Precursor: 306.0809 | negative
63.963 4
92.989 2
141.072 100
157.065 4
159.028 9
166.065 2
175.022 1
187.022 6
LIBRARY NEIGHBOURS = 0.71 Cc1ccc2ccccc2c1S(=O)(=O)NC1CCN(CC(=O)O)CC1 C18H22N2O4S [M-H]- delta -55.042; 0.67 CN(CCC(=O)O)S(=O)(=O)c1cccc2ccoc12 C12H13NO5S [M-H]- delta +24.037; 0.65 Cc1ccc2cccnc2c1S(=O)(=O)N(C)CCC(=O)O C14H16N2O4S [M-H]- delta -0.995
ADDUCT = [M-H]-
CANDIDATE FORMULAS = C15H17NO4S (+1.1 ppm), C7H17Cl2F2N7 (-2.9 ppm), C8H17F3N3O4P (-8.8 ppm); 48 CHNOPSFCl formulas within 10 ppm
FORMULA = C15H17NO4S
SMILES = Cc1ccc2ccccc2c1S(=O)(=O)N(C)C(C)C(=O)O
INSTRUMENT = Bruker timsTOF Pro 2
COLLISION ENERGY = 60 eV
CCS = 169.3
